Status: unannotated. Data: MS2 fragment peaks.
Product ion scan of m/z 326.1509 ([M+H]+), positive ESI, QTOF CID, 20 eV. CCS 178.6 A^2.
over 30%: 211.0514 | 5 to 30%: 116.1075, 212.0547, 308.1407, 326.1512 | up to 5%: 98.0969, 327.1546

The [M+H]+ assignment implies a neutral mass of 326.1509 - 1.0073 = 325.1436 Da.
37 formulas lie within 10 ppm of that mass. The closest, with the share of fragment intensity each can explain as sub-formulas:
C12H25Cl2N5O 0.0 ppm, 90%
C11H19N9OS +0.9 ppm, 90%
C16H24NO4P -2.1 ppm, 90%
C17H24ClNO3 -2.6 ppm, 90%
C18H19N3O3 +3.0 ppm, 90%
Parsimony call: C18H19N3O3 (+3.0 ppm, RDBE 11) beats C12H25Cl2N5O, which covers the fragments equally but needs more heteroatom kinds.
Top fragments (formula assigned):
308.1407 C18H18N3O2+, loss of water (H2O)
211.0514 C12H7N2O2+, loss of C6H13NO
116.1075 C6H14NO+, loss of C12H6N2O2
98.0969 C6H12N+, loss of C12H8N2O3
Likely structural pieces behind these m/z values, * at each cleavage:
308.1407 *CC1(CNC(=O)c2c[nH]nc2-c2cc3ccccc3o2)CCC1
211.0514 *C(=O)c1c[nH]nc1-c1cc2ccccc2o1
116.1075 *NCC1(CO)CCC1
98.0969 *CC1(CN*)CCC1
These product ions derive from O=C(NCC1(CO)CCC1)c1c[nH]nc1-c1cc2ccccc2o1, molecular formula C18H19N3O3.
